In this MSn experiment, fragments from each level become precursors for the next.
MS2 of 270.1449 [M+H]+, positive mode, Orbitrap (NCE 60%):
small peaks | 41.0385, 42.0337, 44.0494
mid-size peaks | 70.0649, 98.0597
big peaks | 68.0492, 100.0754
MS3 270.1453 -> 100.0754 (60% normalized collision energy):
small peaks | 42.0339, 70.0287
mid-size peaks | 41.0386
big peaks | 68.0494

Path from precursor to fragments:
C12H20N3O4+ -(C7H10N2O3)-> C5H10NO+
Neutral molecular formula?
C12H19N3O4
Putative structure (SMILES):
COC1CC(C(N)=O)N(C(=O)C2CC(=O)N(C)C2)C1
